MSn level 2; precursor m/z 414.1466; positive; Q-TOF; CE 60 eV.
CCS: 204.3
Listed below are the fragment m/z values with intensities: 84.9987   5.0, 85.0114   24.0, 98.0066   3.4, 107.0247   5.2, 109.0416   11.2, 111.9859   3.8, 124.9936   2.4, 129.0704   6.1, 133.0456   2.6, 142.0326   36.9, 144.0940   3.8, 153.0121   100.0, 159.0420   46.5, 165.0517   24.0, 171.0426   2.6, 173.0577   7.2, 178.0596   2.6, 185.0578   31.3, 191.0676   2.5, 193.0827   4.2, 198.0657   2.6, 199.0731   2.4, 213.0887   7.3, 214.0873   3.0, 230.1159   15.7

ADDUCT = [M+H]+
NEUTRAL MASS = 413.1385
PRECURSOR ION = C19H23F3N3O2S+
FRAGMENTS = 230.1159 C12H15F3N+, 213.0887 C12H12F3+, 185.0578 C10H8F3+, 173.0577 C9H8F3+, 159.0420 C8H6F3+, 153.0121 C6H5N2OS+, 142.0326 C6H8NOS+, 129.0704 C10H9+
FORMULA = C19H22F3N3O2S
GROUPS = methoxy; urea; benzene ring; piperidine; thiazole; trifluoromethyl
SMILES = c1cc(C2CCN(C(=O)NCc3csc(COC)n3)CC2)ccc1C(F)(F)F
NAME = N-{[2-(methoxymethyl)-1,3-thiazol-4-yl]methyl}-4-[4-(trifluoromethyl)phenyl]piperidine-1-carboxamide
